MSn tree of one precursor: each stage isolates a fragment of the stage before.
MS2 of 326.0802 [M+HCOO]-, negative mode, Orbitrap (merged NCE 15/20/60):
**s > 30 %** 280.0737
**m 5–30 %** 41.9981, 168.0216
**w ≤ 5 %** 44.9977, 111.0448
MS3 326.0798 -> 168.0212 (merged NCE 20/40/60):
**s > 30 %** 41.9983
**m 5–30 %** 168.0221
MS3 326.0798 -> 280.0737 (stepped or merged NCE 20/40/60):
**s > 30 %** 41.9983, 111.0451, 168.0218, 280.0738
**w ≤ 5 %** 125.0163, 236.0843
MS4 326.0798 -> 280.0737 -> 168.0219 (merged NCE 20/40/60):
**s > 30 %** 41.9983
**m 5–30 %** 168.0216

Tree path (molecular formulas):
C15H17ClNO5- -(C7H10O4)-> C8H7ClNO-
C15H17ClNO5- -(CH2O2)-> C14H15ClNO3- -(C6H8O2)-> C8H7ClNO-
1. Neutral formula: C14H16ClNO3
2. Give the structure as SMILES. O=C(NC1CCC(C(=O)O)C1)c1ccc(C)c(Cl)c1
